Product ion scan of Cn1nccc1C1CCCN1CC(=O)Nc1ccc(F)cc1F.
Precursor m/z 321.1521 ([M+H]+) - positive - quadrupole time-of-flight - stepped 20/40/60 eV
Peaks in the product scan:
{"mass": [82.066,95.061,123.092,135.092,142.047,164.119,239.100,321.153], "int": [16,35,19,100,30,43,62,41], "label": ["C5H8N+","","C7H11N2+","C8H11N2+","C7H6F2N+","C9H14N3+","C12H13F2N2O+","C16H19F2N4O+"]}
CCS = 172.8
